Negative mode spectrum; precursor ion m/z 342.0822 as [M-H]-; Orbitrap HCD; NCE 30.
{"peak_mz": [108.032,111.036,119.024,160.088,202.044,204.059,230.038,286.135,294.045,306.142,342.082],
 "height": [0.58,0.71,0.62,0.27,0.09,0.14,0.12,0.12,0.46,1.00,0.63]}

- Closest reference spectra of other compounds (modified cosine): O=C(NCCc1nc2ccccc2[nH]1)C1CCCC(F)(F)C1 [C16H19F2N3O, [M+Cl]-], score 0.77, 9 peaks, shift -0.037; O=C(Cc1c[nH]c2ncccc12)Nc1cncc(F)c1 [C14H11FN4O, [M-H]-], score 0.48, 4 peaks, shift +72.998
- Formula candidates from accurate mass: C15H18FNO5S (+1.5 ppm), C13H20F3NO2S2 (+2.1 ppm), C16H14FN5OS (-2.4 ppm), C10H22ClN5O2S2 (-2.5 ppm), C12H16F3NO7 (+4.6 ppm); 40 CHNOPSFCl formulas within 5 ppm
- Elemental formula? C16H14FN5OS
